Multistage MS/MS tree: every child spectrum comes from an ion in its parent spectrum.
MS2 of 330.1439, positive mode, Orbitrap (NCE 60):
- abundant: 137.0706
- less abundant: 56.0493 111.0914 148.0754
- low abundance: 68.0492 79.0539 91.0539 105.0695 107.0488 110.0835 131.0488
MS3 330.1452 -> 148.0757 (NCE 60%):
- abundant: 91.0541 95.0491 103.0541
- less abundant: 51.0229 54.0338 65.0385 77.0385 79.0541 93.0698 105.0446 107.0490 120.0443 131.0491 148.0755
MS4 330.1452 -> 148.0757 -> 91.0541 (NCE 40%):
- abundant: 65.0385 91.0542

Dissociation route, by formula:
C17H20N3O4+ -(C8H10N2O3)-> C9H10NO+ -(C2H3NO)-> C7H7+
adduct: [M+H]+
formula: C17H19N3O4
smiles: Cc1nn(C)c(C)c1C(=O)N1CCOc2ccccc2C1C(=O)O
